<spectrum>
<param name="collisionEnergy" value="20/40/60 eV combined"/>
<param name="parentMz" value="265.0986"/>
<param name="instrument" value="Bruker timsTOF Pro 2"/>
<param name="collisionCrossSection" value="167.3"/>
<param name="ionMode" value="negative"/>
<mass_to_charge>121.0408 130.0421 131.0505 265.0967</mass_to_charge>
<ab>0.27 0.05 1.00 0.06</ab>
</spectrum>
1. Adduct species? [M-H]-
2. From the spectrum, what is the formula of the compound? C16H14N2O2
3. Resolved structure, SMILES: O=C(NCCc1cc2ccccc2o1)c1ccncc1
4. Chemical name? N-[2-(1-benzofuran-2-yl)ethyl]pyridine-4-carboxamide
